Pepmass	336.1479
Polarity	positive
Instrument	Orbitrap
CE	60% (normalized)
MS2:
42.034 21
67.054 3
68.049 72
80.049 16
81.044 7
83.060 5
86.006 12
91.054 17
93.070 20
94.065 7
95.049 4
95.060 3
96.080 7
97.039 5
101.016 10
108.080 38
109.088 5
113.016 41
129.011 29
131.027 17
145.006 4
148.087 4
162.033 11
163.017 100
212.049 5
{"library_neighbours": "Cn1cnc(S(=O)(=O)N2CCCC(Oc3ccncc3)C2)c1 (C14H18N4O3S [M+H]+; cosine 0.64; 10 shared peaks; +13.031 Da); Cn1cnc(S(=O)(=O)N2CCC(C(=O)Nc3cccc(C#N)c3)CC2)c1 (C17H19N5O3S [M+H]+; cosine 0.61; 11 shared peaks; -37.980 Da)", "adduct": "[M+H]+", "candidate_formulas": "C10H22ClN9S (-0.3 ppm), C14H23ClFN3O3 (-1.7 ppm), C16H22N3O3P (+2.2 ppm), C15H21N5O2S (-2.9 ppm), C15H27ClNO3P (-3.2 ppm); 24 CHNOPSFCl formulas within 5 ppm", "formula": "C15H21N5O2S", "fragments": "129.011 C4H5N2OS+, 108.080 C7H10N+, 68.049 C4H6N+", "groups": "sulfonamide, piperidine, pyrrolidine, imidazole, pyrazole", "smiles": "N1(S(=O)(=O)c2cn(C)cn2)C2CCC1CC(n1cc(C)cn1)C2"}
